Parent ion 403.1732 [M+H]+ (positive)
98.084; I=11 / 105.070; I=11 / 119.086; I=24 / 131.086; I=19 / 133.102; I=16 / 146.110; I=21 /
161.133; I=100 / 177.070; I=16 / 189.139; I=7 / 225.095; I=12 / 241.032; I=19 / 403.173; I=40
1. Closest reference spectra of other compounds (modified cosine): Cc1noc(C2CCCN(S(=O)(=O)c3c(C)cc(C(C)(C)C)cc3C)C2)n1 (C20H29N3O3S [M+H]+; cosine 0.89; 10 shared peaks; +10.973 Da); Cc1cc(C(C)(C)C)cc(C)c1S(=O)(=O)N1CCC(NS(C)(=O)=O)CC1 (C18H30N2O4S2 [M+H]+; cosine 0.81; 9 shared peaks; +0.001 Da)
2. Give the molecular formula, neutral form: C18H30N2O4S2
3. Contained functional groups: sulfonamide; benzene ring
4. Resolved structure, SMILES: Cc1cc(C(C)(C)C)cc(C)c1S(=O)(=O)N1CCCN(S(C)(=O)=O)CC1
5. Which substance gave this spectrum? 1-(4-tert-butyl-2,6-dimethylbenzenesulfonyl)-4-methanesulfonyl-1,4-diazepane
6. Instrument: Bruker timsTOF Pro 2
7. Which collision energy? stepped 20/40/60 eV
8. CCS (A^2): 190.8
